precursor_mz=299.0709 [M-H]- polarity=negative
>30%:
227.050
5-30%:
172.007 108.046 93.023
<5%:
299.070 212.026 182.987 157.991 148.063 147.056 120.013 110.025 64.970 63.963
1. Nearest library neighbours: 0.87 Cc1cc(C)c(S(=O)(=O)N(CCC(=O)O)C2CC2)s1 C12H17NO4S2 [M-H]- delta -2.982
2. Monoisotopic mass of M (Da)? 300.0780
3. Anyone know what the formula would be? C12H16N2O5S
4. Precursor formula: C12H15N2O5S-
5. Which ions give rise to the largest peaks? 227.050 C9H11N2O3S-, 172.007 C6H6NO3S-, 108.046 C6H6NO-
6. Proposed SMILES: COc1cncc(S(=O)(=O)N(CCC(=O)O)C2CC2)c1
7. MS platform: Bruker timsTOF Pro 2
8. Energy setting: 20/40/60 eV combined
9. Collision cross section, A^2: 160.4
